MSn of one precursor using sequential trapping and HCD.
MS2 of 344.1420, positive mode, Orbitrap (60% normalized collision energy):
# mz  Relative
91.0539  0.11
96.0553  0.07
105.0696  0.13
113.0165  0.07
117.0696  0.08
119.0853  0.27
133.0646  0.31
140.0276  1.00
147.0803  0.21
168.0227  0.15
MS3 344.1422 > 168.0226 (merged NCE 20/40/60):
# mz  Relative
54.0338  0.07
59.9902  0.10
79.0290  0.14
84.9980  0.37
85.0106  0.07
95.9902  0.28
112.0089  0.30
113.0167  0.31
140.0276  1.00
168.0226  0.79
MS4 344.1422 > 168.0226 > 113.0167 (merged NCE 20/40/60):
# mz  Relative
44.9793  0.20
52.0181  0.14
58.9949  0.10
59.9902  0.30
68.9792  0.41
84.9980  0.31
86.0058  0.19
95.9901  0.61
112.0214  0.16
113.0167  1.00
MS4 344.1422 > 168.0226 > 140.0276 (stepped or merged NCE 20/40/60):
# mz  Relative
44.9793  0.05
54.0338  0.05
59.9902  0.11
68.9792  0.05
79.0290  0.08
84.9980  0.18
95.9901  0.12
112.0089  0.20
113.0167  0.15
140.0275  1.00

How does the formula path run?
C18H22N3O2S+ -(C12H16O)-> C6H6N3OS+ -(C2HNO)-> C4H5N2S+
C18H22N3O2S+ -(C12H16O)-> C6H6N3OS+ -(CO)-> C5H6N3S+
1. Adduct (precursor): [M+H]+
2. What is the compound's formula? C18H21N3O2S
3. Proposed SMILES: Cc1ccc(C(=O)CSc2ccc(NC(=O)C(C)C)nn2)c(C)c1
